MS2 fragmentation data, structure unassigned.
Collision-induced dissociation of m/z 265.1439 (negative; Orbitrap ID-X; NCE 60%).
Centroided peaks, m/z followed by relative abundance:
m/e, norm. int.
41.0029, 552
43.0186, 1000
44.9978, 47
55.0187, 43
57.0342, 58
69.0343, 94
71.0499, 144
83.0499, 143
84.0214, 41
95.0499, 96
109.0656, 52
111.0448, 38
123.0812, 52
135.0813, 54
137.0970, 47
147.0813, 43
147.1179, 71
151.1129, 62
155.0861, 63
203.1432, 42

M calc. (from [M-H]-): 265.1439 + 1.0073 = 266.1512 Da
The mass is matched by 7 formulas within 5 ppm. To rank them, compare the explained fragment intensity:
C8H19FN6O3 +3.4 ppm, 100%
C9H23N4O3P +1.5 ppm, 98%
C15H22O4 -2.4 ppm, 98%
C8H22N6O2S -5.0 ppm, 88%
C13H24F2OS -1.6 ppm, 85%
Candidate C15H22O4 preferred (-2.4 ppm, RDBE 5); candidates such as C8H19FN6O3 achieve the same coverage only with more heteroatom kinds.
Fragment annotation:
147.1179 C11H15-, loss of C4H6O4
95.0499 C6H7O-, loss of C9H14O3
83.0499 C5H7O-, loss of C10H14O3
71.0499 C4H7O-, loss of C11H14O3
69.0343 C4H5O-, loss of C11H16O3
43.0186 C2H3O-, loss of C13H18O3
41.0029 C2HO-, loss of C13H20O3
Class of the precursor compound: Oxanes
Solution: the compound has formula C15H22O4 and SMILES C=C(C(=O)O)C1CC2(C)C(O)CCC23OC1CC3C.
